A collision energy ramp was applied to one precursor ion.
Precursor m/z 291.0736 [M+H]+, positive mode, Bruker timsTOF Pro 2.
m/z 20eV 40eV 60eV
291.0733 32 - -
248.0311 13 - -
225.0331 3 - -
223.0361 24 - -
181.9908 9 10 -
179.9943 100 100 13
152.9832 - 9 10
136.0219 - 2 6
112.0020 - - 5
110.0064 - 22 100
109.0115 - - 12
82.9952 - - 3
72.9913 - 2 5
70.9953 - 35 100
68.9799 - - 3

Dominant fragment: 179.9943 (C8H6NS2+) at low energy, 110.0064 (C5H4NS+) at high energy.
fragments: 223.0361 C10H11N2S2+; 179.9943 C8H6NS2+; 110.0064 C5H4NS+
formula: C13H14N4S2
smiles: c1csc(-c2nc(CNCCn3cccn3)cs2)c1
